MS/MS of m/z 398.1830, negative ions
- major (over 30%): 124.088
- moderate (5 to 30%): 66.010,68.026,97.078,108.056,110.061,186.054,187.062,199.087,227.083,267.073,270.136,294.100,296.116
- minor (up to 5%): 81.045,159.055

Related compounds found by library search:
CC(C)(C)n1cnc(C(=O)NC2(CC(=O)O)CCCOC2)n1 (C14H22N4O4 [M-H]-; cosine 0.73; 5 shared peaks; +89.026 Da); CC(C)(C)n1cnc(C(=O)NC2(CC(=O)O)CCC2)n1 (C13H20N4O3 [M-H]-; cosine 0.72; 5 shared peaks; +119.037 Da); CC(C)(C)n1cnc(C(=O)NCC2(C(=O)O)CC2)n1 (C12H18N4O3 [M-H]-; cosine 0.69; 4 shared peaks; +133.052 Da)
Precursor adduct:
[M-H]-
Q: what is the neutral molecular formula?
C20H25N5O4
Formula, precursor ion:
C20H24N5O4-
Product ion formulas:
187.062 C9H7N4O-, 124.088 C6H10N3-, 68.026 C2H2N3-
Please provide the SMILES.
CC(C)(C)n1cnc(C(=O)Nc2cccc(C(=O)N3CCCCC3C(=O)O)c2)n1
MS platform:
Bruker timsTOF Pro 2
Collision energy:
60 eV
Collision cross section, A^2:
193.7
